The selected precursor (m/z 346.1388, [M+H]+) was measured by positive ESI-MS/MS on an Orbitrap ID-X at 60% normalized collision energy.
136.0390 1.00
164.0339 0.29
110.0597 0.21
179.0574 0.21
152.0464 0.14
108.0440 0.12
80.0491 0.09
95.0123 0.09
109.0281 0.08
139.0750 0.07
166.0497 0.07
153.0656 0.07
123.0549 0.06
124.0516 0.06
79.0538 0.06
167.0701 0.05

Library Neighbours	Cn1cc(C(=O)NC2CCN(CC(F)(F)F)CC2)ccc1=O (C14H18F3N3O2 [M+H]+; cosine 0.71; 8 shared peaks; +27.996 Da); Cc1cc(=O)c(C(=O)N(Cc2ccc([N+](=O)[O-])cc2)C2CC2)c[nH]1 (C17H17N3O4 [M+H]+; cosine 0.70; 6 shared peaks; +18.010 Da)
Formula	C17H19N3O5
Precursor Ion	C17H20N3O5+
Smiles	COc1cc(OC)c(OC)cc1C=NNC(=O)c1ccc(=O)n(C)c1
